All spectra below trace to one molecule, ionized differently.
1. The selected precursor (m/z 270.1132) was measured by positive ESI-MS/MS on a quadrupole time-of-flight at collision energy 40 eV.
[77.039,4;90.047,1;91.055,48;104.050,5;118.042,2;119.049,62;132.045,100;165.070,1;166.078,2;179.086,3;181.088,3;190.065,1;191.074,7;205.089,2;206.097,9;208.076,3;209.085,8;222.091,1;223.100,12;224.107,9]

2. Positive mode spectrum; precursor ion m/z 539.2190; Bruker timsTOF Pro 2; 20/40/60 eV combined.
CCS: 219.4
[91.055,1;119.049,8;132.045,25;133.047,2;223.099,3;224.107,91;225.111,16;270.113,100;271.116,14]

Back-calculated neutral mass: 269.1059 from 270.1132 as [M+H]+; 269.1059 from 539.2190 as [2M+H]+.
1. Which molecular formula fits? C16H15NO3
2. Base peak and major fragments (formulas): from the [M+H]+ precursor, 224.107 C15H14NO+; 223.100 C15H13NO+; 132.045 C8H6NO+; 119.049 C8H7O+; 91.055 C7H7+
3. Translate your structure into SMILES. Cc1cccc(C(=O)Nc2cccc(CC(=O)O)c2)c1
4. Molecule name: 2-[3-(3-methylbenzamido)phenyl]acetic acid
